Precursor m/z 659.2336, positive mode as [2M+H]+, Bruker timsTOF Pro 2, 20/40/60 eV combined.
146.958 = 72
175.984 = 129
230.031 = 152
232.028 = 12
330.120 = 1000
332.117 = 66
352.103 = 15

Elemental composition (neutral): C15H23NO3S2
Give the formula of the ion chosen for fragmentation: C30H47N2O6S4+
Putative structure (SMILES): O=S(=O)(c1ccsc1)N1CCC(OCC2CCCC2)CC1
